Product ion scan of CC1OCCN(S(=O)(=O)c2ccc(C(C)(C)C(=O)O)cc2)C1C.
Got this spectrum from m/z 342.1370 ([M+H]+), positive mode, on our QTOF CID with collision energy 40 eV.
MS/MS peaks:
> 70.0658 8 C4H8N+
> 71.0734 10 C4H9N+
> 84.0812 11 C5H10N+
> 91.0551 13
> 98.0972 15 C6H12N+
> 114.0923 7 C6H12NO+
> 115.0552 22 C9H7+
> 117.0705 100 C9H9+
> 135.0809 9 C9H11O+
> 163.0763 61 C10H11O2+
> 191.0816 38
> 227.0379 10 C10H11O4S+
